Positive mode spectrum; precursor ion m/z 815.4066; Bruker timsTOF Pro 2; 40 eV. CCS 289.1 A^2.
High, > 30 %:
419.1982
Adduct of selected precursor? [2M+Na]+. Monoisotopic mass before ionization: 396.2083. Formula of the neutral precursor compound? C20H32N2O4S.
